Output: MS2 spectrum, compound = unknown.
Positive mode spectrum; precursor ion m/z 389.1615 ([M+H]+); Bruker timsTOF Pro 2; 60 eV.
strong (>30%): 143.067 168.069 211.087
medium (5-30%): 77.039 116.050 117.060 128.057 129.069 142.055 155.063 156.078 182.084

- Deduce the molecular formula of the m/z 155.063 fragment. C10H7N2+
- Which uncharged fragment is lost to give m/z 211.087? C9H10N2O2
- Assigned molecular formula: C22H20N4O3
- Key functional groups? amide; lactam; benzene ring; pyrazole
- Predicted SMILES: CC1Oc2ccc(NC(=O)c3cc(C4CC4)nn3-c3ccccc3)cc2NC1=O
- Which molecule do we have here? 3-cyclopropyl-N-(2-methyl-3-oxo-3,4-dihydro-2H-1,4-benzoxazin-6-yl)-1-phenyl-1H-pyrazole-5-carboxamide
